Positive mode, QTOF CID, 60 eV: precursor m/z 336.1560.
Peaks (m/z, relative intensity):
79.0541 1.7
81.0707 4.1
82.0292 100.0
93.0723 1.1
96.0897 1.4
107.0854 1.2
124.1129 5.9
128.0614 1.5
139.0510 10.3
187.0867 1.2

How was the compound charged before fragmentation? [M+H]+
What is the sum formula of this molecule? C16H21N3O5
Canonical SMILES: Cn1c(=O)ccn(CC(=O)N2C(C(=O)O)CC3CCCCC32)c1=O
